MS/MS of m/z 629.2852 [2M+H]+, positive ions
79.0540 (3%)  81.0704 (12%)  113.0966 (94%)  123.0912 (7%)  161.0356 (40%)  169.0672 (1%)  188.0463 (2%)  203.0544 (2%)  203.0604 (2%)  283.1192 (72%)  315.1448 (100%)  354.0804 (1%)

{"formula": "C16H18N4O3", "fragments": "315.1448 C16H19N4O3+; 283.1192 C15H15N4O2+; 113.0966 C7H13O+", "smiles": "COC1(c2noc(-c3cccc4[nH]c(=O)[nH]c34)n2)CCCCC1", "instrument": "Bruker timsTOF Pro 2", "collision_energy": "20/40/60 eV combined", "ccs": "250.0"}
